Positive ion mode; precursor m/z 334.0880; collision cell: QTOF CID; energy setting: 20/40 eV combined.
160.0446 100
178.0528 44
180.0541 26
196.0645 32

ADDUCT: [M+H]+
FORMULA: C14H20ClNO4S
FRAGMENTS: 196.0645 C6H14NO4S+; 178.0528 C6H12NO3S+; 160.0446 C6H10NO2S+
SMILES: O=S(CC(=O)N(C)C(C)c1ccc(Cl)cc1)CC(O)CO
